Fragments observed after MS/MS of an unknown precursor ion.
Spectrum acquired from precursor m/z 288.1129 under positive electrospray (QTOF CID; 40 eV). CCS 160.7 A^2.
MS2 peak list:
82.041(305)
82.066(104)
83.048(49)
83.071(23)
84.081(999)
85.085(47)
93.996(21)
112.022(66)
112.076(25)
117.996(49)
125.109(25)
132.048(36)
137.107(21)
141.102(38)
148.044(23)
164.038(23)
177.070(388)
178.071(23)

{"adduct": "[M+H]+", "precursor_ion": "C10H18N5O3S+", "fragments": "177.070 C6H13N2O2S+, 112.022 C5H6NS+, 84.081 C5H10N+, 82.066 C5H8N+, 82.041 C3H4N3+", "diagnostic_ions": "84.081 = tetrahydropyridinium (piperidine type)", "formula": "C10H17N5O3S", "smiles": "c1nnn(C)c1S(=O)(=O)N1CCCCC1C(=O)NC", "name": "N-methyl-1-[(1-methyl-1H-1,2,3-triazol-5-yl)sulfonyl]piperidine-2-carboxamide"}
